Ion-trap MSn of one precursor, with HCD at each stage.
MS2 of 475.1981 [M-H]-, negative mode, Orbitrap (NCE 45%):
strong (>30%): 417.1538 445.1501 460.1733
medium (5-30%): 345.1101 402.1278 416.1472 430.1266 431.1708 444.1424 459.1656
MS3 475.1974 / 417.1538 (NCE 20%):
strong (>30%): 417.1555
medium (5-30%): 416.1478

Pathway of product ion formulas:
C26H27N4O5-, minus C3H6O gives C23H21N4O4-
Q: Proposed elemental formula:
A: C26H28N4O5
Q: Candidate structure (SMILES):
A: COCCCNC(=O)c1cc(-c2ccc(OC)c(OC)c2)nc2n[nH]c(-c3ccc(OC)cc3)c12
